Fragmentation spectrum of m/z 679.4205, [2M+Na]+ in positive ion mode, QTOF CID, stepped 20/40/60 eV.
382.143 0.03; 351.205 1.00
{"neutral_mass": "328.2151", "formula": "C20H28N2O2", "fragments": "351.205 C20H28N2NaO2+"}
